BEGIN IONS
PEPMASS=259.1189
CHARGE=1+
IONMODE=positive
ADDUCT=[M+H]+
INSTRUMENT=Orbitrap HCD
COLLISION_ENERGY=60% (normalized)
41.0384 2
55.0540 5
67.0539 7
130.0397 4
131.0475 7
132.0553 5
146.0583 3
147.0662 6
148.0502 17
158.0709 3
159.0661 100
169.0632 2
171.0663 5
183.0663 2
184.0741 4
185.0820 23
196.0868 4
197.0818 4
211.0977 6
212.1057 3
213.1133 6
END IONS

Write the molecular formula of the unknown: C13H14N4O2
Structure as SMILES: O=C(O)C1CCN(c2ccc3nccnc3n2)CC1
